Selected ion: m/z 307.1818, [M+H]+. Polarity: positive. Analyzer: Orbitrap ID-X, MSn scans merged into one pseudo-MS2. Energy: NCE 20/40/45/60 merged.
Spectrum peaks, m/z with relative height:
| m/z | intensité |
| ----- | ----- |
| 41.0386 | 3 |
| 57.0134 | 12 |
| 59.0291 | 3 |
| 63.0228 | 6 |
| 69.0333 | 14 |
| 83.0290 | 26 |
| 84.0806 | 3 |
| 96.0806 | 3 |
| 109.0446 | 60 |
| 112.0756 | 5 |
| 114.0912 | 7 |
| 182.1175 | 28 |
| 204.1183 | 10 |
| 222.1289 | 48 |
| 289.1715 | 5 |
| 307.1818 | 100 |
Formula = C17H23FN2O2
Fragments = 222.1289 C13H17FNO+; 182.1175 C10H16NO2+; 109.0446 C7H6F+
Smiles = C1(CO)CCN(Cc2cccc(F)c2)CC1NC(=O)C1CC1
